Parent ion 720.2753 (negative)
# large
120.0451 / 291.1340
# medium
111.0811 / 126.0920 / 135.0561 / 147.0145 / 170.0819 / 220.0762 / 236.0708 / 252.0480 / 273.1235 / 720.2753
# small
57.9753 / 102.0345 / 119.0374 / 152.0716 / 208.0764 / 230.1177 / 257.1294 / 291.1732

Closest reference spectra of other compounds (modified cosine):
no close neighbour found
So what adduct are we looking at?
[M-H]-
Which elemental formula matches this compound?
C41H43N3O7S
Molecular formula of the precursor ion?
C41H42N3O7S-
MS2 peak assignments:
291.1340 C15H19N2O4-; 252.0480 C15H10NOS-; 120.0451 C7H6NO-
Which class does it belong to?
Oxazoles
Assigned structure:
O=C(CCCCCCC(=O)Nc1ccc(C2OC(CSc3nc(-c4ccccc4)c(-c4ccccc4)o3)CC(c3ccc(CO)cc3)O2)cc1)NO
Common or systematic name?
Tubacin
MS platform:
Orbitrap ID-X
CE:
stepped or merged NCE 20/30/60
